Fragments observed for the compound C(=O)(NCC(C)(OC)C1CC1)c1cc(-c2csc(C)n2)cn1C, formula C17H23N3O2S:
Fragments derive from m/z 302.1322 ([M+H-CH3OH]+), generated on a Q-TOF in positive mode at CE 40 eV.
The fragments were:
mass	136.022	162.026	177.049	178.046	190.021	205.044
intensity	34	5	27	3	12	100
annotation	-	C8H6N2S+	C9H9N2S+	C8H8N3S+	C9H6N2OS+	C10H9N2OS+
CCS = 176.2
